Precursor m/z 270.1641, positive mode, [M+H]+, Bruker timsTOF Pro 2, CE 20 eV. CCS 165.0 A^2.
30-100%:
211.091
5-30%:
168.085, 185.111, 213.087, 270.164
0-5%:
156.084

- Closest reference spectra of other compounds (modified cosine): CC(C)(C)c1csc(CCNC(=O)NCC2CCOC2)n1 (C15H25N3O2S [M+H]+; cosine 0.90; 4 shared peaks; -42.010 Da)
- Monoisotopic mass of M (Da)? 269.1562
- Formula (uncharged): C13H23N3OS
- If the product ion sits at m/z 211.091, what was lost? C3H9N
- Structure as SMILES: CC(C)NC(=O)NCCc1nc(C(C)(C)C)cs1
- What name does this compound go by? 1-[2-(4-tert-butyl-1,3-thiazol-2-yl)ethyl]-3-(propan-2-yl)urea
